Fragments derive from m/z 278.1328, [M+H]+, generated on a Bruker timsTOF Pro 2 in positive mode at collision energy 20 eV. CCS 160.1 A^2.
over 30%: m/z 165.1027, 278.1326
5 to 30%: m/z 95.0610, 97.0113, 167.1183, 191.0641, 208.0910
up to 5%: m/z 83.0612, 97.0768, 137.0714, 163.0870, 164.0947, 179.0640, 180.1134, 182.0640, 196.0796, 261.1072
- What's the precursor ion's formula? C14H20N3OS+
- Annotate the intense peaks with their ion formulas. 208.0910 C10H14N3S+; 167.1183 C9H15N2O+; 165.1027 C9H13N2O+; 97.0113 C5H5S+; 95.0610 C5H7N2+
- Annotate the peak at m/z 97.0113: C5H5S+
- What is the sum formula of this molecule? C14H19N3OS
- Rings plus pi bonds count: 7
- Which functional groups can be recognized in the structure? secondary amine; thiophene; imidazole
- Annotation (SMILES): N(Cc1ccsc1)C1CCCOC1c1nccn1C
